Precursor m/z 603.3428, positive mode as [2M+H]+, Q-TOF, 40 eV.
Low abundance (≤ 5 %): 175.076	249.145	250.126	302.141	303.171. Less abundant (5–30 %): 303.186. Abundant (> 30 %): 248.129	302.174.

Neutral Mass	301.1678
Precursor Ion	C36H47N2O6+
Fragments	302.174 C18H24NO3+, 248.129 C14H18NO3+
Formula	C18H23NO3
Rdbe	8
Groups	amide; benzene ring; pyrrolidine
Smiles	O=C(c1ccccc1OCC1CC1)N1CCC2(CCOC2)C1
